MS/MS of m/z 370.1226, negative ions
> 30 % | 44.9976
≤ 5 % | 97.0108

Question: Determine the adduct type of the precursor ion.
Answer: [M+HCOO]-
Question: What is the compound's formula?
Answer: C18H19N3OS
Question: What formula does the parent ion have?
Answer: C19H20N3O3S-
Question: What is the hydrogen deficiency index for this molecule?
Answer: 11
Question: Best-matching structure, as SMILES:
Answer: O=C(Cc1cccs1)NCCCn1ccnc1-c1ccccc1
Question: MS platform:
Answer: Orbitrap ID-X
Question: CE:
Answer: NCE 60%
